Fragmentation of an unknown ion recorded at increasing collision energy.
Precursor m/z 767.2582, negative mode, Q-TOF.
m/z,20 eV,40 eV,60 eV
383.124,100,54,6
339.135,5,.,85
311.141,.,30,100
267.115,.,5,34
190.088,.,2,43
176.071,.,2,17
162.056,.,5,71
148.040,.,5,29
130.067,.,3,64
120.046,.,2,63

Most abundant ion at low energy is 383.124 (C20H19N2O6-); at high energy it is 311.141 (C18H19N2O3-).
Question: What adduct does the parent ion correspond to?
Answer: [2M-H]-
Question: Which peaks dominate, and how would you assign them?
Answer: 383.124 C20H19N2O6-; 339.135 C19H19N2O4-; 311.141 C18H19N2O3-; 267.115 C16H15N2O2-; 190.088 C11H12NO2-; 176.071 C10H10NO2-; 162.056 C9H8NO2-; 148.040 C8H6NO2-
Question: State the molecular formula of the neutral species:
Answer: C20H20N2O6
Question: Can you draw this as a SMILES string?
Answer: COc1ccc(CNC(=O)CN2C(=O)C(C)Oc3ccccc32)cc1C(=O)O
